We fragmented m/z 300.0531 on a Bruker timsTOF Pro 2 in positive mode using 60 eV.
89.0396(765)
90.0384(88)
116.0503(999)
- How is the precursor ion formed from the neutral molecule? [M+H]+
- MONOISOTOPIC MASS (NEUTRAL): 299.0453
- Empirical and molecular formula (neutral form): C11H8F3N5S
- Which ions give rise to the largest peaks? 116.0503 C8H6N+, 89.0396 C7H5+
- Can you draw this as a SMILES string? N#Cc1ccccc1CSc1nnnn1CC(F)(F)F
- Putative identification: 2-({[1-(2,2,2-trifluoroethyl)-1H-1,2,3,4-tetrazol-5-yl]sulfanyl}methyl)benzonitrile
